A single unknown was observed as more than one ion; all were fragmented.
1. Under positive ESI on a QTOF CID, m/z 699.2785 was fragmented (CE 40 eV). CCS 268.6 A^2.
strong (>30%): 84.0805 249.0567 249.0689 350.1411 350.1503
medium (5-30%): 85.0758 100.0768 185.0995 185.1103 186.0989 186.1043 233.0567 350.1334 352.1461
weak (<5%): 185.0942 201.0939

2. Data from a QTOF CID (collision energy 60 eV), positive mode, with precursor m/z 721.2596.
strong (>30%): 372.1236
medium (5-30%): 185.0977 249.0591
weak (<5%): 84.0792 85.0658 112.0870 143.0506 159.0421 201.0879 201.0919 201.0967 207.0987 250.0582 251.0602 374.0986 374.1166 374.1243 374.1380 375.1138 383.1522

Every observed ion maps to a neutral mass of 349.1356 from 699.2785 as [2M+H]+, 349.1352 from 721.2596 as [2M+Na]+.
- Elemental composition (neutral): C18H23NO4S
- Fragment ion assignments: from the [2M+H]+ precursor, 350.1411 C18H24NO4S+; 186.1043 C13H14O+; 100.0768 C5H10NO+; 84.0805 C5H10N+
- In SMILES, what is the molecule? O=S(=O)(NCC1CCCO1)c1ccc2cc(OCCC)ccc2c1
